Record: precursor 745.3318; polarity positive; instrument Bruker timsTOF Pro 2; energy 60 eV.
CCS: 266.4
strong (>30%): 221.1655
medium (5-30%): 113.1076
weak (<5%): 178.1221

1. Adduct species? [2M+H]+
2. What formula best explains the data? C19H24N4O2S
3. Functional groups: amide; tertiary amine; piperazine; thiophene
4. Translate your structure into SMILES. CC(c1nc(-c2cccs2)no1)N1CCN(C(=O)CC2C=CCC2)CC1
5. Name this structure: 2-(cyclopent-2-en-1-yl)-1-(4-{1-[3-(thiophen-2-yl)-1,2,4-oxadiazol-5-yl]ethyl}piperazin-1-yl)ethan-1-one
